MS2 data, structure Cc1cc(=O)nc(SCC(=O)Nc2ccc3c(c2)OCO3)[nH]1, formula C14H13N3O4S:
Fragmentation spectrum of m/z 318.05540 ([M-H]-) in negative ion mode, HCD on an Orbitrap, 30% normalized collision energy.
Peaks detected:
[141.01296:8],
[155.02856:8],
[181.00794:3],
[216.07825:5],
[244.07320:100]
